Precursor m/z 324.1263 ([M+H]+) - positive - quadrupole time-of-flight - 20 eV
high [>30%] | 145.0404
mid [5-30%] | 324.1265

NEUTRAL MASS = 323.1182
CANDIDATE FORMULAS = C17H14FN5O (+2.4 ppm), C15H19FN3O2P (-2.7 ppm), C8H21Cl2F2N7 (-4.1 ppm); 44 CHNOPSFCl formulas within 10 ppm
FORMULA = C17H14FN5O
FRAGMENTS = 145.0404 C8H5N2O+
GROUPS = amide, aniline nitrogen, nitrile, benzene ring, pyridine, aryl fluoride
SMILES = N#Cc1c(F)cccc1NCCNC(=O)c1c[nH]c2ncccc12
